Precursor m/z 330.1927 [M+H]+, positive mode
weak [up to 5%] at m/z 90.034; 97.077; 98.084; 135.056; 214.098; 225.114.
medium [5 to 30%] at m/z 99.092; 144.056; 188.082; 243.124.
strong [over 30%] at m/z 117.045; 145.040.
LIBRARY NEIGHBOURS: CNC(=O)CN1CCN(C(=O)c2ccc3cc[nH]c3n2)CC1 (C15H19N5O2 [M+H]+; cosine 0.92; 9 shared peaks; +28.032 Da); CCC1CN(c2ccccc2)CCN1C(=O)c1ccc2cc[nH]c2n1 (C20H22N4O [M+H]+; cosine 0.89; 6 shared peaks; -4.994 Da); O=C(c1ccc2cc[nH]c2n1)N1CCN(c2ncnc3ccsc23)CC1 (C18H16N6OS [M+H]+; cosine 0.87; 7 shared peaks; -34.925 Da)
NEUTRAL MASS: 329.1852
FORMULA: C17H23N5O2
FRAGMENTS: 188.082 C10H10N3O+; 145.040 C8H5N2O+; 117.045 C7H5N2+
SMILES: CC(C)NC(=O)CN1CCN(C(=O)c2ccc3cc[nH]c3n2)CC1
INSTRUMENT: Bruker timsTOF Pro 2
COLLISION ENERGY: 40 eV
CCS: 177.6
